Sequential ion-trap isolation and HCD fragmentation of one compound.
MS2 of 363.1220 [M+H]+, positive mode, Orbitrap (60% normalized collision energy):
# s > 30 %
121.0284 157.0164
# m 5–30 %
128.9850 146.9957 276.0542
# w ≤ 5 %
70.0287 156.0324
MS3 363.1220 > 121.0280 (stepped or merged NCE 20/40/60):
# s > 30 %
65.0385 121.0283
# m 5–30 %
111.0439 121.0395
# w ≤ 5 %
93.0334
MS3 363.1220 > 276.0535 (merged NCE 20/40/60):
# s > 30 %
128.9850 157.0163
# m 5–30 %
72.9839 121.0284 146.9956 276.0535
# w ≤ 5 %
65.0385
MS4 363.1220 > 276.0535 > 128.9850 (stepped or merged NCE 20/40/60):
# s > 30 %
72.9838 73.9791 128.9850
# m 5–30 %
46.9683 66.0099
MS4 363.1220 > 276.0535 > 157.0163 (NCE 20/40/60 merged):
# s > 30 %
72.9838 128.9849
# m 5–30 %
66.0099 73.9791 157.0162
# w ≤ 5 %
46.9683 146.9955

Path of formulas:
C17H20ClN4O3+ -(C4H9NO)-> C13H11ClN3O2+ -(C9H9NO)-> C4H2ClN2O+
C17H20ClN4O3+ -(C4H9NO)-> C13H11ClN3O2+ -(C7H5NO)-> C6H6ClN2O+
{"formula": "C17H19ClN4O3", "smiles": "CCn1ncc(Cl)c1C(=O)Nc1ccc(C(=O)N2CCOCC2)cc1"}
